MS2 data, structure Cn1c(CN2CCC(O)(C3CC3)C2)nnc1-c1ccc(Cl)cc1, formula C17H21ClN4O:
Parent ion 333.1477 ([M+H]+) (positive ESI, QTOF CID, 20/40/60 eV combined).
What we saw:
<5%:
77.039 / 81.070 / 91.055 / 194.049
5-30%:
93.071 / 110.097 / 152.027 / 206.049 / 333.149
>30%:
122.097 / 140.108 / 315.137
CCS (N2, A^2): 182.3
